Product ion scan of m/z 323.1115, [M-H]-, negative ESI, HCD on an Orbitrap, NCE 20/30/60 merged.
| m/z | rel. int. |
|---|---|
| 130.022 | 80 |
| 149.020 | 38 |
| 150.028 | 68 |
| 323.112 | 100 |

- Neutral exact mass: 324.1198
- Formula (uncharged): C15H15F3N4O
- Elemental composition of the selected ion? C15H14F3N4O-
- What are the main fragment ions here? 150.028 C4H3F3N3-; 130.022 C4H2F2N3-
- DBE: 9
- Groups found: amide; benzene ring; pyrazole; trifluoromethyl
- Can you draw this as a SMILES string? c1c(N)c(C(F)(F)F)nn1Cc1ccc(C(=O)NC2CC2)cc1
